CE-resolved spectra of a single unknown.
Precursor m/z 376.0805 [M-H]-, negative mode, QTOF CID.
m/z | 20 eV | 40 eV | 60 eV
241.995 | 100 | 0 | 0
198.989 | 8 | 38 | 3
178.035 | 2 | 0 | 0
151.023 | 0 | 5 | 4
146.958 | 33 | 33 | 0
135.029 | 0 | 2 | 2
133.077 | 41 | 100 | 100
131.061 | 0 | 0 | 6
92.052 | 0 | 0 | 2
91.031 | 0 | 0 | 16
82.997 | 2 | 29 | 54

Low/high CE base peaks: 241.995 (C9H8NO3S2-) / 133.077 (C8H9N2-).
{"formula": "C17H19N3O3S2", "smiles": "CC1CC(NC(=O)Nc2cccc(C3CC3)n2)c2ccsc2S1(=O)=O"}
